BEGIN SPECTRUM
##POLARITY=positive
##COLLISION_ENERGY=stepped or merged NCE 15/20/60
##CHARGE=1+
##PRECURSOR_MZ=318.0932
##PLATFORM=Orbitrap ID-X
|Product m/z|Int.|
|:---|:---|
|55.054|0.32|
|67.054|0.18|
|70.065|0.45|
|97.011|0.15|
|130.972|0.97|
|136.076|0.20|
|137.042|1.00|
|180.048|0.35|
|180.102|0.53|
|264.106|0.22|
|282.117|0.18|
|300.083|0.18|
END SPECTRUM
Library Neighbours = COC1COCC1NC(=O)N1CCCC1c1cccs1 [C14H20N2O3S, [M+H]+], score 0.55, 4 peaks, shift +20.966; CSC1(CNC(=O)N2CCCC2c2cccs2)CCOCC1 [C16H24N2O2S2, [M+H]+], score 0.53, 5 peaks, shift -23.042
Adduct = [M+H]+
Neutral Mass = 317.0852
Formula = C14H20ClNO3S
Groups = amide, alcohol, thiophene, aryl chloride
Smiles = N(CCCCc1ccc(Cl)s1)C(=O)C(O)C1(O)CCC1
